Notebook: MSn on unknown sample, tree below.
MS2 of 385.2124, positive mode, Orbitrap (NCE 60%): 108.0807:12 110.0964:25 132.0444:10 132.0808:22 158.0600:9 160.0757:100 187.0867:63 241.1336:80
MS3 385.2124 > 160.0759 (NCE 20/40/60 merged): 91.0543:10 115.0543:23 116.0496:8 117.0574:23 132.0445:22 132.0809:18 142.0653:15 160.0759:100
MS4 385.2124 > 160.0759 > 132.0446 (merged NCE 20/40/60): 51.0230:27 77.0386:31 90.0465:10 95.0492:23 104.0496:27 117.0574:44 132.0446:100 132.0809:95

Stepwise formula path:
C22H29N2O4+ -(C12H19NO3)-> C10H10NO+ -(C2H4)-> C8H6NO+
Q: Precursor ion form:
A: [M+H]+
Q: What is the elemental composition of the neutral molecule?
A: C22H28N2O4
Q: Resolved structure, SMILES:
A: C1(CC)CN2CCC3(C(=O)Nc4ccccc43)C2CC1C(=COC)C(=O)OC
